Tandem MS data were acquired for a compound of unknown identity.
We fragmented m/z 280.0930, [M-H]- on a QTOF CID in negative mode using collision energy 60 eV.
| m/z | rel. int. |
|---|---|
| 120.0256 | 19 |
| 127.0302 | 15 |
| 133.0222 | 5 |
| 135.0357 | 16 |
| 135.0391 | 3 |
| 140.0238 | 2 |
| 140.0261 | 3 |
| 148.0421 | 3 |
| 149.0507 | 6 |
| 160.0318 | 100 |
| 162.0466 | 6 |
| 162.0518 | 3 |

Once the [M-H]- adduct is accounted for, M = 280.0930 + 1.0073 = 281.1003 Da.
At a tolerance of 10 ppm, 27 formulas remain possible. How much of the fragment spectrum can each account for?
C13H16FN3OS +1.7 ppm, 100%
C12H18ClF2NO2 +3.1 ppm, 94%
C15H17ClFNO +7.1 ppm, 95%
C14H17FNO2P +7.8 ppm, 97%
C13H13F2N3O2 +9.6 ppm, 97%
Assigned: C13H16FN3OS; ppm error +1.7; rings + double bonds 7.
Which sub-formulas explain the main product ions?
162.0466 C8H5FN3-, loss of C5H10OS
160.0318 C8H3FN3-, loss of C5H12OS
149.0507 C8H6FN2-, loss of C5H9NOS
127.0302 C8H3N2-, loss of C5H12FNOS
Q: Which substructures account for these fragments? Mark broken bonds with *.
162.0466 *Nc1ncnc2ccc(F)cc12
160.0318 *Nc1ncnc2ccc(F)cc12
149.0507 *c1ncnc2ccc(F)cc12
127.0302 *c1ccc2ncnc(*)c2c1
The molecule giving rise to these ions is CSCC(C)(O)CNc1ncnc2ccc(F)cc12 (C13H16FN3OS).
